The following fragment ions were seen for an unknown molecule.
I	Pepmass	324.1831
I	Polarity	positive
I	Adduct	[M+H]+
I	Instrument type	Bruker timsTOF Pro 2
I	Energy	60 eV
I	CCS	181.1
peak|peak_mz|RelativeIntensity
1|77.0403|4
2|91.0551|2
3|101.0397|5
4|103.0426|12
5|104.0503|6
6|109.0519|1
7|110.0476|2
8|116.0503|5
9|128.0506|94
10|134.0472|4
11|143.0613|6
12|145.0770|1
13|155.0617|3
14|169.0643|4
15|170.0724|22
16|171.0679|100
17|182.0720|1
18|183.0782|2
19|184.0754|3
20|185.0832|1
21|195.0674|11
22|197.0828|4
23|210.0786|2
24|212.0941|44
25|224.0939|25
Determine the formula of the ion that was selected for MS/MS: C18H22N5O+. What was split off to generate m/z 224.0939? C6H12O. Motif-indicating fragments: 77.0403 = phenyl. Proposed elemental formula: C18H21N5O. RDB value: 11. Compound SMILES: CC1CC(CO)CCN1c1cc(-c2ccccc2)nc2ncnn12. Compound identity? [(2S,4S)-2-methyl-1-{5-phenyl-[1,2,4]triazolo[1,5-a]pyrimidin-7-yl}piperidin-4-yl]methanol.
